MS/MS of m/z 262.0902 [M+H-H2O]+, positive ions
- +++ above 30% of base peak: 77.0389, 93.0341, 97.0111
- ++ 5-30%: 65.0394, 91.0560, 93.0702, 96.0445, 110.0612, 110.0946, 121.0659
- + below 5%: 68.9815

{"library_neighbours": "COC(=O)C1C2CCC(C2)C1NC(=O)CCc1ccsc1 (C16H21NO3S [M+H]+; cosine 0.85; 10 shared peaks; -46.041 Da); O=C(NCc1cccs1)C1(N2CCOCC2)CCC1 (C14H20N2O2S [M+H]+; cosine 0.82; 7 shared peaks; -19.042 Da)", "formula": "C14H17NO3S", "fragments": "97.0111 C5H5S+; 93.0702 C7H9+; 93.0341 C6H5O+; 77.0389 C6H5+; 65.0394 C5H5+", "smiles": "O=C(Cc1ccsc1)NC1C2CCC(C2)C1C(=O)O", "instrument": "Bruker timsTOF Pro 2", "collision_energy": "60 eV", "ccs": "157.2"}
